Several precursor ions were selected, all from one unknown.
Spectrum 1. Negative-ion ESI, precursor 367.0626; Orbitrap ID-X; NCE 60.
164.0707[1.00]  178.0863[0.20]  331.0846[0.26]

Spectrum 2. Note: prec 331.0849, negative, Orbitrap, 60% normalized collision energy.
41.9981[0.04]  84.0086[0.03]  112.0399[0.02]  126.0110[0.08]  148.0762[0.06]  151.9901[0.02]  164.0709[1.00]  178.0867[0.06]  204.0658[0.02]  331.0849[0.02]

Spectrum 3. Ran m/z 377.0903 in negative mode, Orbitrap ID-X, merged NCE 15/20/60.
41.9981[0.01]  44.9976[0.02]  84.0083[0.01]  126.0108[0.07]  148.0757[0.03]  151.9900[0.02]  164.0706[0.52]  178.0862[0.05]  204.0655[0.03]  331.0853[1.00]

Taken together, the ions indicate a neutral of 332.0932 from 367.0626 as [M+Cl]-; 332.0922 from 331.0849 as [M-H]-; 332.0921 from 377.0903 as [M+HCOO]-.
Candidate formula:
C17H17ClN2O3
Fragment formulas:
from the [M+HCOO]- precursor, 178.0862 C10H12NO2-; 164.0706 C9H10NO2-; 126.0108 C6H5ClN-
Q: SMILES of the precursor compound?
O=C(CN1C(=O)C2C3CCC(C3)C2C1=O)Nc1cccc(Cl)c1
